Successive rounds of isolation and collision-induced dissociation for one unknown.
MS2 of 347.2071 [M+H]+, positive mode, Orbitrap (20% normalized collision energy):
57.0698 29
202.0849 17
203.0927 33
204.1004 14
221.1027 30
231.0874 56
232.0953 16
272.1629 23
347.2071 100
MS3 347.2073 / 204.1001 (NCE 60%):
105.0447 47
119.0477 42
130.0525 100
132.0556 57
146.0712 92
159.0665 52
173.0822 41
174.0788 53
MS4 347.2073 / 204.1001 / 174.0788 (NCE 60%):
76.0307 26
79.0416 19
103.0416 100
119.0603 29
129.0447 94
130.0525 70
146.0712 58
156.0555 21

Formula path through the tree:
C18H27N4O3+, minus C8H15O2 gives C10H12N4O+, minus H2N2 gives C10H10N2O+
{"formula": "C18H26N4O3", "name": "2-ethyl-N-[7-(4-morpholinyl)-2,1,3-benzoxadiazol-4-yl]hexanamide", "smiles": "CCCCC(CC)C(=O)Nc1ccc(N2CCOCC2)c2nonc12"}
